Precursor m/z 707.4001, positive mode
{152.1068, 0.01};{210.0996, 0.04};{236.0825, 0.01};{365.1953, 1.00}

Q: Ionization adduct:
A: [2M+Na]+
Q: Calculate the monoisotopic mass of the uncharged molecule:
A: 342.2056
Q: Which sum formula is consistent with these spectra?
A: C19H26N4O2
Q: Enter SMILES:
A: Cc1ccn(-c2ccccc2CNC(=O)NCCC2CCCCO2)n1
Q: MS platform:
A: Bruker timsTOF Pro 2
Q: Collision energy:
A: 60 eV
Q: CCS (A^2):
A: 265.4
